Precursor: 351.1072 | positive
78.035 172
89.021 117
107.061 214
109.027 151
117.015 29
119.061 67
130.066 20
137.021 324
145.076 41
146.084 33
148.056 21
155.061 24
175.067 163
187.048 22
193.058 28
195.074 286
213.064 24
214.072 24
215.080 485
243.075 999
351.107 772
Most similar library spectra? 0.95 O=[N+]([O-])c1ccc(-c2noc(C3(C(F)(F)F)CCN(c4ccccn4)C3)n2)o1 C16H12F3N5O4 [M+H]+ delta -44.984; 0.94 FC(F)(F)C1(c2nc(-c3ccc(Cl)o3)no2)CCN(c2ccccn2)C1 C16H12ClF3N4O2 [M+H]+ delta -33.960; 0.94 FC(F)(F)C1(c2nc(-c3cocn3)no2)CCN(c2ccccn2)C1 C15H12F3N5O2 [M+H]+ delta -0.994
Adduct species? [M+H]+
What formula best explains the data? C16H13F3N4O2
What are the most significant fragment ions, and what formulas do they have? 243.075 C11H10F3N2O+, 215.080 C10H10F3N2+, 107.061 C6H7N2+
How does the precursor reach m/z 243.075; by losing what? C5H4N2O
Structure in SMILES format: FC(F)(F)C1(c2nc(-c3ccco3)no2)CCN(c2ccccn2)C1
Compound: 2-{3-[3-(furan-2-yl)-1,2,4-oxadiazol-5-yl]-3-(trifluoromethyl)pyrrolidin-1-yl}pyridine
Which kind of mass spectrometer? Bruker timsTOF Pro 2
Which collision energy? stepped 20/40/60 eV
Collision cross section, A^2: 172.7
